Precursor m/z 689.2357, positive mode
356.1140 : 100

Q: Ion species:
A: [2M+Na]+
Q: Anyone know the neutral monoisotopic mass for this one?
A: 333.1226
Q: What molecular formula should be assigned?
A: C18H15N5O2
Q: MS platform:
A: Bruker timsTOF Pro 2
Q: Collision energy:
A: 40 eV
Q: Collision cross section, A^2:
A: 261.1
